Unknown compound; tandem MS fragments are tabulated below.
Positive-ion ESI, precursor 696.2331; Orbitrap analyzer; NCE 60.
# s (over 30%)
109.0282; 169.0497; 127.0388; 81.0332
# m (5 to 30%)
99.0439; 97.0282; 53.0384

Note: [M+NH4]+ assumed; M = 696.2331 - 18.0338 = 678.1993 Da.
Q: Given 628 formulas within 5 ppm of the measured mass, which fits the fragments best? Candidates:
C36H31ClN6O6 -0.1 ppm, 100%
C25H30N10O13 -0.2 ppm, 100%
C28H38O19 -2.1 ppm, 100%
Result: C28H38O19 (-2.1 ppm, RDBE 10). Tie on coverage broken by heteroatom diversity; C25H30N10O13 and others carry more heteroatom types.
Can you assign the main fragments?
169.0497 C8H9O4+, loss of C20H33NO15
127.0388 C6H7O3+, loss of C22H35NO16
109.0282 C6H5O2+, loss of C22H37NO17
99.0439 C5H7O2+, loss of C23H35NO17
81.0332 C5H5O+, loss of C23H37NO18
We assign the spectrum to Sucrose octaacetate, formula C28H38O19, SMILES CC(=O)OCC1OC(OC2(COC(C)=O)OC(COC(C)=O)C(OC(C)=O)C2OC(C)=O)C(OC(C)=O)C(OC(C)=O)C1OC(C)=O.
npclassifier: Carbohydrates; Saccharides; Disaccharides
In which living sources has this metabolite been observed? Planchonella vitiensis
